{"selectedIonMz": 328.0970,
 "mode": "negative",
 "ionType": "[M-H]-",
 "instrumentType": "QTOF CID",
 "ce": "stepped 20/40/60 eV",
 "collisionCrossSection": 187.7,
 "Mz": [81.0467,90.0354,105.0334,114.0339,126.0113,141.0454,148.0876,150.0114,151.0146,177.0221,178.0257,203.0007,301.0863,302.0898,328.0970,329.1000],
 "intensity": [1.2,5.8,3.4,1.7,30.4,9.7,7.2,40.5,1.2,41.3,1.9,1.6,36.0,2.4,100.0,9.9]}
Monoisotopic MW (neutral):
329.1043
What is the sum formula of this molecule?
C16H16ClN5O
Inferred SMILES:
c1ccc(Cl)c(-n2cc(C(=O)Nc3cnn(CCC)c3)cn2)c1
